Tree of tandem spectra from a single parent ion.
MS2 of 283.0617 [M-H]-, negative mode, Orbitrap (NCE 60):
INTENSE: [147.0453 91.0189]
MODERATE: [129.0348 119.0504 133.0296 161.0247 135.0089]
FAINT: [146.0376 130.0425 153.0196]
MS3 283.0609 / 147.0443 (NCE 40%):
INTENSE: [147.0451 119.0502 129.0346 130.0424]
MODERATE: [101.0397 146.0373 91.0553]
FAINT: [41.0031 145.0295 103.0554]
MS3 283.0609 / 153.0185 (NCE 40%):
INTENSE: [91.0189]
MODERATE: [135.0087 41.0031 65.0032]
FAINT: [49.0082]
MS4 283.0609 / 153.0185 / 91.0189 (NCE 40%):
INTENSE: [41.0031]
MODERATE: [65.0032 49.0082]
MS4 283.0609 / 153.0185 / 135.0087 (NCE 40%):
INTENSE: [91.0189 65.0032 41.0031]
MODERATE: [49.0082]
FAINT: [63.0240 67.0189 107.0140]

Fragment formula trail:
C16H11O5-, minus C7H4O3 gives C9H7O2-
- Candidate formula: C16H12O5
- Pathway, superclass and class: Shikimates and Phenylpropanoids; Flavonoids; Aurones
- Best-matching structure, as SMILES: c1cc(O)cc2c1C(=O)C(=Cc1ccc(O)c(O)c1)CO2
- Assigned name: Sappanone a
- Anyone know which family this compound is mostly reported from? Fabaceae
